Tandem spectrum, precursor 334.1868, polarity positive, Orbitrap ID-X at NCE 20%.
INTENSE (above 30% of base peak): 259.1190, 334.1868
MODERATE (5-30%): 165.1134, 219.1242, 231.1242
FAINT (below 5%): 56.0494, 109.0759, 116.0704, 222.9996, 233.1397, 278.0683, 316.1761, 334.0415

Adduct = [M+H]+
Formula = C16H23N5O3
Rdbe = 8
Name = 2-(2-(3,5-dimethyl-1H-pyrazol-1-yl)-4-ethyl-6-oxopyrimidin-1(6H)-yl)-N-(2-methoxyethyl)acetamide
Smiles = CCc1cc(=O)n(CC(=O)NCCOC)c(-n2nc(C)cc2C)n1
